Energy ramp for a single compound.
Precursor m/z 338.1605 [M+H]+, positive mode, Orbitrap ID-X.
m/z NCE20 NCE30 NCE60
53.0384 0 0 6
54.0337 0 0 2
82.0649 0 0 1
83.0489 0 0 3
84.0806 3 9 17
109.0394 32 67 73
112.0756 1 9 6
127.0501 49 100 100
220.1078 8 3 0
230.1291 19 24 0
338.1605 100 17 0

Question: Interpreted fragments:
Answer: 230.1291 C13H16N3O+; 109.0394 C5H5N2O+; 84.0806 C5H10N+
Question: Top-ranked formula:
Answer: C18H19N5O2
Question: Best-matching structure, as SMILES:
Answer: n1c(-c2ccccc2)noc1C1CN(C(=O)c2cc(C)[nH]n2)CC1C
